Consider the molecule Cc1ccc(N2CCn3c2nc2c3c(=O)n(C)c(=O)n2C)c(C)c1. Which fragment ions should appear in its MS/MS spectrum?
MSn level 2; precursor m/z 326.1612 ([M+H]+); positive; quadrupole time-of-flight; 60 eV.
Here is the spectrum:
productMz = [145.077, 146.084, 158.085, 131.073, 130.066, 146.097, 226.085, 105.070];
I = [100, 75, 72, 69, 56, 51, 49, 39];
Collision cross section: 179.3
